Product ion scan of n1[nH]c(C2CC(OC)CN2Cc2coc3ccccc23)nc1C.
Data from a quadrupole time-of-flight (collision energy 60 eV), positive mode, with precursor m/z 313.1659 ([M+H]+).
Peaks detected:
77.0392 [0.37] | 81.0453 [0.02] | 93.0452 [0.02] | 102.0468 [0.04] | 103.0546 [0.61] | 108.0562 [0.02] | 131.0495 [1.00] | 149.0828 [0.07]
